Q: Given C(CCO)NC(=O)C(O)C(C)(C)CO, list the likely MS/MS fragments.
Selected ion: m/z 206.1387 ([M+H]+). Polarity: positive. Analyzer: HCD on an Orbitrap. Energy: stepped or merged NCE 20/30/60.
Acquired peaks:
206.139:41 188.129:28 102.055:24 76.076:100 74.024:16 67.054:16 58.065:37 56.013:17
